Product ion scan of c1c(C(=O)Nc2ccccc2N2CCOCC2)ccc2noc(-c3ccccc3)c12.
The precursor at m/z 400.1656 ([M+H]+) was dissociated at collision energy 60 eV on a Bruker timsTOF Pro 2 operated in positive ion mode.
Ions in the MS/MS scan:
BEGIN PEAKS
105.034 (5) [C7H5O+]
139.055 (72)
166.066 (100) [C12H8N+]
193.053 (4) [C13H7NO+]
194.061 (17) [C13H8NO+]
221.048 (6) [C14H7NO2+]
222.056 (11) [C14H8NO2+]
END PEAKS
Ion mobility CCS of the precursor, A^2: 200.8
